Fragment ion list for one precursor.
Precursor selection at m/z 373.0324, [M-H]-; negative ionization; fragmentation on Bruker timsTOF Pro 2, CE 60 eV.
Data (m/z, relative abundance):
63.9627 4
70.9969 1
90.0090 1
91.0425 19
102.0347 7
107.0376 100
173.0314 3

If [M-H]- is correct, the neutral compound is 373.0324 + 1.0073 = 374.0397 Da.
For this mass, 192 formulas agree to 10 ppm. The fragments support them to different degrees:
C15H8F2N6O2S -0.2 ppm, 100%
C11H13F3N2O7S +0.3 ppm, 100%
C17H14N2O4S2 +0.5 ppm, 100%
Equal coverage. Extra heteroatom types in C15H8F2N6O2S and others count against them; C17H14N2O4S2 stands (+0.5 ppm, RDBE 12).
MS2 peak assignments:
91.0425 C6H5N-, loss of C11H8NO4S2
63.9627 O2S-, loss of C17H13N2O2S
Structural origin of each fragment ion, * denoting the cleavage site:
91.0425 *c1ccc(C)cn1
This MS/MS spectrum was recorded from Cc1ccc(S(=O)(=O)Cc2csc(-c3cccc(C(=O)O)c3)n2)nc1, which has the formula C17H14N2O4S2.
